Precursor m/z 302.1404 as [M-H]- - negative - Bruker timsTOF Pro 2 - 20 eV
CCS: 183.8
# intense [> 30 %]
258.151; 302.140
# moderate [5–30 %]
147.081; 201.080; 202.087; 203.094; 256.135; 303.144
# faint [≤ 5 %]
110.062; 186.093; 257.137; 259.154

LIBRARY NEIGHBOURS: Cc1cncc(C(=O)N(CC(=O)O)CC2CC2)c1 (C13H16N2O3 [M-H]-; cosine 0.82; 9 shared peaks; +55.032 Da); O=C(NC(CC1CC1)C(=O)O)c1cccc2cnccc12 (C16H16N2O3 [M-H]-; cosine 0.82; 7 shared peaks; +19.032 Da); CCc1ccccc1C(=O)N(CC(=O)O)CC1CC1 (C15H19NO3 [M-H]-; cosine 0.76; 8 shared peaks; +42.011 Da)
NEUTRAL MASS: 303.1471
FORMULA: C17H21NO4
FRAGMENTS: 258.151 C16H20NO2-; 256.135 C16H18NO2-; 203.094 C12H13NO2-; 201.080 C12H11NO2-; 186.093 C12H12NO-; 147.081 C10H11O-; 110.062 C6H8NO-
NEUTRAL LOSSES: CO2 (carbon dioxide) to 258.151, CH2O2 (formic acid (or H2O + CO)) to 256.135
SMILES: C1CCN(C(=O)c2ccc(OCC3CC3)cc2)C(C(=O)O)C1
